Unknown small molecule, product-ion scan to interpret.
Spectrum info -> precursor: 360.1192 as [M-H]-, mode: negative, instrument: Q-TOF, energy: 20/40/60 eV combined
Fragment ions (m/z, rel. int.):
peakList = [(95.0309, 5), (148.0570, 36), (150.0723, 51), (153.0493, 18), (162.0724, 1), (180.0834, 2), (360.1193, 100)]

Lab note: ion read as [M-H]-, so M = 360.1192 + 1.0073 = 361.1265 Da.
Mass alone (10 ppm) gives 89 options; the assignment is C18H20FN3O2S, error +1.2 ppm, RDBE 10.
Subformula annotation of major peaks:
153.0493 C7H9N2S-, loss of C11H10FNO2
150.0723 C9H9FN-, loss of C9H10N2O2S
148.0570 C9H7FN-, loss of C9H12N2O2S
95.0309 C6H4F-, loss of C12H15N3O2S
Fragments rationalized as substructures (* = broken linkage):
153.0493 *Nc1nc2c(s1)CCCC2
95.0309 *c1ccc(F)cc1
We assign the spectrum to 3-(4-fluorophenyl)-N-(4,5,6,7-tetrahydro-1,3-benzothiazol-2-yl)morpholine-4-carboxamide, formula C18H20FN3O2S, SMILES O=C(Nc1nc2c(s1)CCCC2)N1CCOCC1c1ccc(F)cc1.
